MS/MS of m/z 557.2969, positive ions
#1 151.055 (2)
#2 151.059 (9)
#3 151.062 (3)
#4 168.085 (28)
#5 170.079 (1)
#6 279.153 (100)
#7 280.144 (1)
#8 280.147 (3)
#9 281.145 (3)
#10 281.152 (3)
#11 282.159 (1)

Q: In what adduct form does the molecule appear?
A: [2M+H]+
Q: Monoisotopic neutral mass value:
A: 278.1453
Q: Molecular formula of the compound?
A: C15H22N2OS
Q: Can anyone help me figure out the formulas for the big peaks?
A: 279.153 C15H23N2OS+, 168.085 C9H14NS+, 151.059 C9H11S+
Q: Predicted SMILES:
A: S(CCNC(=O)NC1CCCC1)c1ccc(C)cc1
Q: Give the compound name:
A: 3-cyclopentyl-1-{2-[(4-methylphenyl)sulfanyl]ethyl}urea
Q: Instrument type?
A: Bruker timsTOF Pro 2
Q: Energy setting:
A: 20 eV
Q: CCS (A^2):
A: 246.2
